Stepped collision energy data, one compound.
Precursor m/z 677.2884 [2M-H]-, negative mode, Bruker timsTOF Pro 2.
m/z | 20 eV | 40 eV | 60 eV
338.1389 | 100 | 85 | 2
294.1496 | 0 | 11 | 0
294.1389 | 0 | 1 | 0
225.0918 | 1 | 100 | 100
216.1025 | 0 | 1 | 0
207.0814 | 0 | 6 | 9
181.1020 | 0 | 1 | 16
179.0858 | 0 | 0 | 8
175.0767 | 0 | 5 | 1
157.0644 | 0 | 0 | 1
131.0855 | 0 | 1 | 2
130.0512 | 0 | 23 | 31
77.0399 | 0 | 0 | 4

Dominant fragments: 338.1389 C20H20NO4-, 294.1496 C19H20NO2-, 181.1020 C14H13-, 130.0512 C5H8NO3-. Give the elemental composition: C20H21NO4. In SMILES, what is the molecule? O=C(O)C1COCCN1C(=O)CC(c1ccccc1)c1ccccc1.
